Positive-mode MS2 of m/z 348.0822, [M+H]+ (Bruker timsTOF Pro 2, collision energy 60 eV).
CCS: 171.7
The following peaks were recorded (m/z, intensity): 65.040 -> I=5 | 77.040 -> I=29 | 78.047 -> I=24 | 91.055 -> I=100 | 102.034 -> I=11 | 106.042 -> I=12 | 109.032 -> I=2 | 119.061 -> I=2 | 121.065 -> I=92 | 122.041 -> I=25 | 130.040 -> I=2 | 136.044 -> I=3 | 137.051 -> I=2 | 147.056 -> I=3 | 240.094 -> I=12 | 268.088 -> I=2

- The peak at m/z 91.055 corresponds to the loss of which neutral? C9H8FN3O3S
- What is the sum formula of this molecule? C16H14FN3O3S
- Can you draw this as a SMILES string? COc1cccc(CS(=O)(=O)c2nnc(-c3ccccc3F)[nH]2)c1
